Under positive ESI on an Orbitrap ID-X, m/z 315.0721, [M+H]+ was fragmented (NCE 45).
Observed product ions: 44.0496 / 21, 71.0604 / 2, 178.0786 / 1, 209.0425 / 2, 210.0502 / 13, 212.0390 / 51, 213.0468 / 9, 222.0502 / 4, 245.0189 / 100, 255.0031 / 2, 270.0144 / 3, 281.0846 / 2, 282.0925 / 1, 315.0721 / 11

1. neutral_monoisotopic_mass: 314.0644
2. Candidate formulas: C17H15ClN2S (+1.2 ppm), C10H14F3N2O4P (+1.6 ppm), C11H19FO5S2 (-3.1 ppm), C11H16F2O6S (+4.0 ppm), C16H20Cl2S (-4.6 ppm); 35 CHNOPSFCl formulas within 5 ppm
3. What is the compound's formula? C17H15ClN2S
4. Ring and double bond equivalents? 11
5. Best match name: 2-(2-chloro-6,11-dihydrodibenzo[b,e]thiepin-11-yl)-4,5-dihydro-1H-imidazole
6. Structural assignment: Clc1ccc2c(c1)C(C1=NCCN1)c1ccccc1CS2
